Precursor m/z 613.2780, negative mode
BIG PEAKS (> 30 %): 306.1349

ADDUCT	[2M-H]-
FORMULA	C16H21NO5
FRAGMENTS	306.1349 C16H20NO5-
INSTRUMENT	Bruker timsTOF Pro 2
COLLISION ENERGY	20 eV
CCS	243.1
